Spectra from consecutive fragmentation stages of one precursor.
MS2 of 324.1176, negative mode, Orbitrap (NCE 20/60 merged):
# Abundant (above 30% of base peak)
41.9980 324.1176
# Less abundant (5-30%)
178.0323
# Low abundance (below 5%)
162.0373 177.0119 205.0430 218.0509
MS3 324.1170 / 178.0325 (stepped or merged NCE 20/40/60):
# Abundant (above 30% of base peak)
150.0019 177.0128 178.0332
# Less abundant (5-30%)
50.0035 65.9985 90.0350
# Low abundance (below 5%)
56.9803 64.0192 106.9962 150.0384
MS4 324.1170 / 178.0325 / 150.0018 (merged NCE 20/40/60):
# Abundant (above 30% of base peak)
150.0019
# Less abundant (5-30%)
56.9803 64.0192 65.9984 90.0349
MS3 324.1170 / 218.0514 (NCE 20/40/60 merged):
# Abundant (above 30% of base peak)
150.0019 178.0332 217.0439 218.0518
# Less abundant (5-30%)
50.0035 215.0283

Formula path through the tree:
C18H18N3OS-, minus C7H8N gives C11H10N2OS-
adduct	[M-H]-
formula	C18H19N3OS
smiles	Cc1ccc(NCc2nc3sc4c(c3c(=O)[nH]2)CCCC4)cc1
